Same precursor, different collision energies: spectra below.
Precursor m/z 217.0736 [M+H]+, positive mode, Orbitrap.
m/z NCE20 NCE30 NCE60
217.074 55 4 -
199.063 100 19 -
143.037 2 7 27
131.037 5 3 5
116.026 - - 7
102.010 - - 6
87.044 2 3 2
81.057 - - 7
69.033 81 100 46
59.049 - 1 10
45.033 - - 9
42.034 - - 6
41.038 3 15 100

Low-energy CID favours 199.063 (C9H12ClN2O+), whereas high-energy CID favours 41.038 (C3H5+).
{"fragments": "199.063 C9H12ClN2O+, 143.037 C6H8ClN2+, 69.033 C4H5O+, 41.038 C3H5+", "formula": "C9H13ClN2O2", "name": "3-(4-chloro-3,5-dimethyl-1H-pyrazol-1-yl)-2-methylpropanoic acid", "smiles": "Clc1c(C)nn(CC(C)C(=O)O)c1C"}
